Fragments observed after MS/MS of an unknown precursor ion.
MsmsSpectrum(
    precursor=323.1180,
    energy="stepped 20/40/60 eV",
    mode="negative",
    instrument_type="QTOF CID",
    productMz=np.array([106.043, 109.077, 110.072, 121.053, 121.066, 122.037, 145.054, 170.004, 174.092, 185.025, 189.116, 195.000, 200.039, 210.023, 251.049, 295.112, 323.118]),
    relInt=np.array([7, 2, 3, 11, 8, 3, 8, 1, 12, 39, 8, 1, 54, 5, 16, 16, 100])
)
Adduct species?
[M-H]-
Elemental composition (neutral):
C14H20N4O3S
Identify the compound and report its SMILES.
O(C)c1ccc(S(=O)(=O)NCc2cn(C(C)C)nn2)c(C)c1
State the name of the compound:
4-methoxy-2-methyl-N-{[1-(propan-2-yl)-1H-1,2,3-triazol-4-yl]methyl}benzene-1-sulfonamide
